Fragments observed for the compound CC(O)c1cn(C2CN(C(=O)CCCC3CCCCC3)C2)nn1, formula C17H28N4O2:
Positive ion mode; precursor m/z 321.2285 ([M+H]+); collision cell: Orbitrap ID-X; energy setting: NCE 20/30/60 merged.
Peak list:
[
- 321.2292|13 "C17H29N4O2+"
- 303.2186|6 "C17H27N4O+"
- 135.1167|18 "C10H15+"
- 123.0914|64
- 108.0680|6 "C6H8N2+"
- 96.0804|7 "C6H10N+"
- 94.0649|28 "C6H8N+"
- 93.0698|10 "C7H9+"
- 82.0649|6 "C5H8N+"
- 81.0698|7 "C6H9+"
- 79.0541|10 "C6H7+"
- 72.0806|100 "C4H10N+"
- 69.0446|8
- 67.0541|19 "C5H7+"
- 56.0494|42 "C3H6N+"
]
